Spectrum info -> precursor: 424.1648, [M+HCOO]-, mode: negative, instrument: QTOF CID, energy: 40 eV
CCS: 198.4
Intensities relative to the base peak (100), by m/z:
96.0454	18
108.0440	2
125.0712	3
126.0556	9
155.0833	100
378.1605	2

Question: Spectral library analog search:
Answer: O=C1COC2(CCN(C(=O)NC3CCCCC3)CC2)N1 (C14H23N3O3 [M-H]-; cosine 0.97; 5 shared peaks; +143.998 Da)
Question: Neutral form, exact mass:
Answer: 379.1663
Question: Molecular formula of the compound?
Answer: C19H26ClN3O3
Question: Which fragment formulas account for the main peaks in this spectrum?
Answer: 155.0833 C7H11N2O2-, 126.0556 C6H8NO2-, 125.0712 C6H9N2O-, 96.0454 C5H6NO-
Question: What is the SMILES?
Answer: CC(C)C(CNC(=O)N1CCC2(CC1)NC(=O)CO2)c1ccc(Cl)cc1
